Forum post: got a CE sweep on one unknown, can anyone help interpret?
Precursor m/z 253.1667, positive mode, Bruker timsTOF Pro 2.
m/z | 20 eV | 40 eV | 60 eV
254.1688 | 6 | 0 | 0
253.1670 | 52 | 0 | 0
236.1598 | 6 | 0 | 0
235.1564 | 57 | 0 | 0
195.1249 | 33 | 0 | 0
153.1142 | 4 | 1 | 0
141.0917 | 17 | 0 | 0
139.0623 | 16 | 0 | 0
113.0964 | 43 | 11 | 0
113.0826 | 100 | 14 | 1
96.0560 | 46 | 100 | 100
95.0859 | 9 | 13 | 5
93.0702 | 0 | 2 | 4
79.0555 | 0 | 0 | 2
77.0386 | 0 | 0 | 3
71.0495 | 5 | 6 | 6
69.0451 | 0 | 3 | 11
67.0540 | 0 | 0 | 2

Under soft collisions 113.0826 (C4H9N4+) leads; under hard collisions 96.0560 (C4H6N3+) leads.
Adduct	[M+H]+
Fragments	235.1564 C12H19N4O+; 195.1249 C9H15N4O+; 141.0917 C8H13O2+; 139.0623 C5H7N4O+; 113.0964 C7H13O+; 113.0826 C4H9N4+; 96.0560 C4H6N3+; 95.0859 C7H11+
Formula	C12H20N4O2
Smiles	CCC1OCCCC1C(=O)NCc1ncn(C)n1
